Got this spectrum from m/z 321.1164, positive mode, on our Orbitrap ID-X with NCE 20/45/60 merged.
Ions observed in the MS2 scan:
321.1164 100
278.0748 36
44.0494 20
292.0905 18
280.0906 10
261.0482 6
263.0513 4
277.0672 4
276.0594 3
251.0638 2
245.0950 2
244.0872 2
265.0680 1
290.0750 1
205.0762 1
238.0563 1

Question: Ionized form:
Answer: [M+H]+
Question: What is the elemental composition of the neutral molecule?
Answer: C18H16N4S
Question: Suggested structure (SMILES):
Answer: CN1CCc2nc3sc(C#N)c(N)c3c(-c3ccccc3)c2C1
